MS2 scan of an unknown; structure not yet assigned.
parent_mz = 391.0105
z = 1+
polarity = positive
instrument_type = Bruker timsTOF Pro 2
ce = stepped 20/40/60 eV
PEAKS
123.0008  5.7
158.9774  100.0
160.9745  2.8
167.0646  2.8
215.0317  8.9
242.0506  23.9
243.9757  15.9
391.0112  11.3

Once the [M+H]+ adduct is accounted for, M = 391.0105 - 1.0073 = 390.0032 Da.
Within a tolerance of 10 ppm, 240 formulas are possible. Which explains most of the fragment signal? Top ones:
C14H7F5N4S2 0.0 ppm, 100%
C13H10Cl2F2N6S -0.1 ppm, 100%
C15H16Cl2N2O2S2 +0.5 ppm, 100%
Both C15H16Cl2N2O2S2 and C14H7F5N4S2 account for the product ions equally. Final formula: C15H16Cl2N2O2S2 (+0.5 ppm, RDBE 8).
The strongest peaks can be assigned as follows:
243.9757 C10H8Cl2NS+, loss of C5H9NO2S
123.0008 C5H3N2S+, loss of C10H14Cl2O2S
It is 1-[(3,4-dichlorophenyl)methanesulfonyl]-2-(1,3-thiazol-2-yl)piperidine, C15H16Cl2N2O2S2; SMILES string O=S(=O)(Cc1ccc(Cl)c(Cl)c1)N1CCCCC1c1nccs1.
